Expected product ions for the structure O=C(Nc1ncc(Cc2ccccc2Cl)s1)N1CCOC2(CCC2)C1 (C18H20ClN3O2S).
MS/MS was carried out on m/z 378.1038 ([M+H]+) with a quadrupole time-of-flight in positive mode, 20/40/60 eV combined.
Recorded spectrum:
67.055/6,70.029/8,84.081/3,85.065/10,85.970/2,100.076/6,110.097/3,125.016/26,128.108/58,251.005/100,378.104/69
Collision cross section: 192.7
